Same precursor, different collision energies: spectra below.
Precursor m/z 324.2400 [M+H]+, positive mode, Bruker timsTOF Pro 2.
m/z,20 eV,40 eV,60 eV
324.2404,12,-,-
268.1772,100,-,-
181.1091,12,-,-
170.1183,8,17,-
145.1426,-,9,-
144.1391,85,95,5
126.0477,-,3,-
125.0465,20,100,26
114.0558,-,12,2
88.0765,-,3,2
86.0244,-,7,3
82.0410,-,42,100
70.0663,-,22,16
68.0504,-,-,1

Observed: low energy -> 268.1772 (C12H22N5O2+) base peak; high energy -> 82.0410 (C3H4N3+) base peak.
Q: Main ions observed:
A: 268.1772 C12H22N5O2+; 181.1091 C8H13N4O+; 170.1183 C9H16NO2+; 144.1391 C8H18NO+; 125.0465 C4H5N4O+; 114.0558 C5H8NO2+; 82.0410 C3H4N3+; 70.0663 C4H8N+
Q: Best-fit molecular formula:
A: C16H29N5O2
Q: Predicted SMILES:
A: CC(C)COC1CCN(C(=O)NCc2ncnn2C(C)(C)C)C1
Q: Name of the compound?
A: N-[(1-tert-butyl-1H-1,2,4-triazol-5-yl)methyl]-3-(2-methylpropoxy)pyrrolidine-1-carboxamide
